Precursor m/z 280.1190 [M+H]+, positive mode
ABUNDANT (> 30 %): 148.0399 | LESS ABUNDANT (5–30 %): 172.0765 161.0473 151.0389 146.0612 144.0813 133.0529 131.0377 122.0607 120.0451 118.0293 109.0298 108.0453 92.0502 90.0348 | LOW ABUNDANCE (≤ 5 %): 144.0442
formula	C14H17NO5
precursor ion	C14H18NO5+
fragments	148.0399 C8H6NO2+, 144.0813 C10H10N+, 131.0377 C8H5NO+
rdbe	7
name	2-[3-(3-methoxycyclobutaneamido)phenoxy]acetic acid
smiles	COC1CC(C(=O)Nc2cccc(OCC(=O)O)c2)C1
instrument	Bruker timsTOF Pro 2
collision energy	40 eV
ccs	166.6
